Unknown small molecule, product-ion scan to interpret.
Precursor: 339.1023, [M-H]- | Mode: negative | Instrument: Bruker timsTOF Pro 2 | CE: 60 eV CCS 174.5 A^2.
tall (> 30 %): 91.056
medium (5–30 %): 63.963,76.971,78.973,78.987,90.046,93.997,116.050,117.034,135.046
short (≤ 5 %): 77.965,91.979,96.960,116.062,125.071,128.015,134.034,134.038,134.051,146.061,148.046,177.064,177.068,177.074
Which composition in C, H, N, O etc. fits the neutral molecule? C15H20N2O5S. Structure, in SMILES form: CS(=O)(=O)N1CCCC1CNC(=O)Cc1ccc(C(=O)O)cc1.
